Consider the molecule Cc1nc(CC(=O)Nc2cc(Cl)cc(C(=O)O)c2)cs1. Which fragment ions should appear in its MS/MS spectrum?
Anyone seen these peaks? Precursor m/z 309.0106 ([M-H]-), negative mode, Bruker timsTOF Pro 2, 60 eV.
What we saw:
over 30%: 112.0223 [C5H6NS-]
5 to 30%: 70.9845 / 70.9962 / 71.9924 / 90.0345 [C6H4N-] / 97.0001 [C4H3NS-]
up to 5%: 73.0084 [C6H-] / 82.9956 [C4H3S-] / 89.0248 / 111.0136
CCS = 170.1
